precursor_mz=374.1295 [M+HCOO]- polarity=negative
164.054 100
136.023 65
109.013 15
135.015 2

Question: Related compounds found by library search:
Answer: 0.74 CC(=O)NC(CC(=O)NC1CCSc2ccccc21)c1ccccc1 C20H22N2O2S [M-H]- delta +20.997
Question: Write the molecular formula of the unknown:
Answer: C16H19N5OS
Question: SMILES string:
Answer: O=C(NCc1nnc2n1CCC2)NC1CCSc2ccccc21
Question: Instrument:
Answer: Bruker timsTOF Pro 2
Question: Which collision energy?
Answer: 40 eV
Question: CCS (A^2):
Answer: 188.2
